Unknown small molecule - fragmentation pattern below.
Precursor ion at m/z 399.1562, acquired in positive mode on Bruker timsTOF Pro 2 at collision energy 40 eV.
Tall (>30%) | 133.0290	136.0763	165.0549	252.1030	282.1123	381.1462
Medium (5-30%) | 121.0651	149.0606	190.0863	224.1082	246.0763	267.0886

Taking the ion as [M+H]+, the neutral mass is 399.1562 - 1.0073 = 398.1489 Da.
Formula: C21H22N2O6, +2.9 ppm, RDBE 12 (one of 143 candidates at 10 ppm).
Fragment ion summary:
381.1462 C21H21N2O5+, loss of water (H2O)
165.0549 C9H9O3+, loss of C12H14N2O3
149.0606 C9H9O2+, loss of C12H14N2O4
136.0763 C8H10NO+, loss of C13H13NO5
133.0290 C8H5O2+, loss of C13H18N2O4
Cleavage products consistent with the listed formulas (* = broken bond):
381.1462 *C(=O)c1cc(CNC(=O)C2CC(=O)N(c3ccc(OC)cc3)C2)ccc1OC
165.0549 *Cc1ccc(OC)c(C(=O)O)c1
149.0606 *Cc1ccc(OC)c(C(*)=O)c1
It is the C21H22N2O6 compound drawn as COc1ccc(N2CC(C(=O)NCc3ccc(OC)c(C(=O)O)c3)CC2=O)cc1.
